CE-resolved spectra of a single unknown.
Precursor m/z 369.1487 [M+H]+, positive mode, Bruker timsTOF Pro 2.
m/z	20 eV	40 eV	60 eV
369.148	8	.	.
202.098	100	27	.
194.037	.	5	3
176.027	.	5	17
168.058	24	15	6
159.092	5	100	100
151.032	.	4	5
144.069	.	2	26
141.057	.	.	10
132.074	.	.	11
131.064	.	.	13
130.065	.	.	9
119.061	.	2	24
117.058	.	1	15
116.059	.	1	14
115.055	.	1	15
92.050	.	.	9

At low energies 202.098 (C11H12N3O+) dominates the spectrum; 159.092 (C10H11N2+) does so at high energies.
1. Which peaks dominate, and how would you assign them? 202.098 C11H12N3O+, 176.027 C10H7ClN+, 168.058 C9H11ClN+, 159.092 C10H11N2+, 144.069 C9H8N2+, 119.061 C7H7N2+, 117.058 C8H7N+, 115.055 C9H7+
2. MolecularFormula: C20H21ClN4O
3. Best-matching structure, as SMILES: Cn1nc(CCNC(=O)N2CCc3cc(Cl)ccc3C2)c2ccccc21
